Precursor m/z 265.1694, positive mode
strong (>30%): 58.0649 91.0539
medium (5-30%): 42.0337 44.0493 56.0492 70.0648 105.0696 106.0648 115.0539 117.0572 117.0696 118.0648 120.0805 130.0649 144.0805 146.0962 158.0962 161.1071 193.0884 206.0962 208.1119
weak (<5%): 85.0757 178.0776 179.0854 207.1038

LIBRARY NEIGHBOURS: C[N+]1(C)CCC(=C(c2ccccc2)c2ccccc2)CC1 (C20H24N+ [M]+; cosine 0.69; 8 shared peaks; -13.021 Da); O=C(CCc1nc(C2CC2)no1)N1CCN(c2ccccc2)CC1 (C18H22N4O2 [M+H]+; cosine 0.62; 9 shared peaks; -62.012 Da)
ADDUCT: [M+H]+
FORMULA: C18H20N2
FRAGMENTS: 208.1119 C15H14N+, 193.0884 C14H11N+, 118.0648 C8H8N+, 91.0539 C7H7+, 58.0649 C3H8N+
SMILES: CN1CCN2c3ccccc3Cc3ccccc3C2C1
NAME: mianserin
INSTRUMENT: Orbitrap ID-X
COLLISION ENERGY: NCE 60
